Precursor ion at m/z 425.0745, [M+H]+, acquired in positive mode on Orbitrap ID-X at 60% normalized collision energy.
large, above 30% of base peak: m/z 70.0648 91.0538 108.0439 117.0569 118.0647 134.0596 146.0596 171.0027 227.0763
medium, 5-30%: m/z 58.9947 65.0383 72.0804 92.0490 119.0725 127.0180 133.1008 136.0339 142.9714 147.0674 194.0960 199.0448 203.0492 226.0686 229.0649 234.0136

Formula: C19H21ClN2O3S2
Fragments: 146.0596 C9H8NO+, 117.0569 C8H7N+, 70.0648 C4H8N+
Smiles: CC(Sc1ccc(Cl)cc1)C(=O)Nc1ccc(S(=O)(=O)N2CCCC2)cc1
